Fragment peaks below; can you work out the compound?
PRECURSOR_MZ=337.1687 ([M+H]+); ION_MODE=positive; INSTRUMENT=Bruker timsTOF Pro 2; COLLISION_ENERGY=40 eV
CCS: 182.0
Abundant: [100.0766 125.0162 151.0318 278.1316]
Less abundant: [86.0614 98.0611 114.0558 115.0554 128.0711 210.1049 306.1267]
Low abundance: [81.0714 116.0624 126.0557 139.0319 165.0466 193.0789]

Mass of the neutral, [M+H]+ basis: 337.1687 - 1.0073 = 336.1614 Da
With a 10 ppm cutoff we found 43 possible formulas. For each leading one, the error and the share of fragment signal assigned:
C16H24N4O2S -1.7 ppm, 97%
C18H25ClN2O2 +2.9 ppm, 100%
C17H25N2O3P +3.4 ppm, 100%
C16H21FN4O3 +4.9 ppm, 100%
C10H22FN8O2P +8.0 ppm, 99%
The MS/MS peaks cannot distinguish C18H25ClN2O2 from C17H25N2O3P. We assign C18H25ClN2O2 (+2.9 ppm error, RDBE 7).
Subformula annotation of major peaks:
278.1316 C16H21ClNO+, loss of C2H5NO
210.1049 C12H17ClN+, loss of C6H9NO2
151.0318 C9H8Cl+, loss of C9H18N2O2
128.0711 C6H10NO2+, loss of C12H16ClN
125.0162 C7H6Cl+, loss of C11H20N2O2; chlorobenzyl
114.0558 C5H8NO2+, loss of C13H18ClN
100.0766 C5H10NO+, loss of C13H16ClNO
98.0611 C5H8NO+, loss of C13H18ClNO
86.0614 C4H8NO+, loss of C14H18ClNO
Portions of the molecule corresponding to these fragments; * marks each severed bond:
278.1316 *CCCC(=O)N1CCCCCC1c1ccc(Cl)cc1
210.1049 *N1CCCCCC1c1ccc(Cl)cc1
151.0318 *CCC(*)c1ccc(Cl)cc1
128.0711 *C(=O)CCCC(=O)NC
Structure: CNC(=O)CCCC(=O)N1CCCCCC1c1ccc(Cl)cc1 (C18H25ClN2O2).
Stereochemistry: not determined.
